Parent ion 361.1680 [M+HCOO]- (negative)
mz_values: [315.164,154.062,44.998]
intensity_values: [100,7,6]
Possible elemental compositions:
C17H21FN4O (-0.5 ppm), C19H25ClN2 (-2.6 ppm), C14H22F2N4O2 (-4.1 ppm); 13 CHNOPSFCl formulas within 5 ppm
Q: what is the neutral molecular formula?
C17H21FN4O
Elemental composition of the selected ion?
C18H22FN4O3-
What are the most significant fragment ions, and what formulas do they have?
315.164 C17H20FN4O-
Structure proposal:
N#Cc1cc(NC(=O)N2CCC(CN3CCCC3)C2)ccc1F
Which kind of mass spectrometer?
Orbitrap ID-X
Collision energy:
15% (normalized)
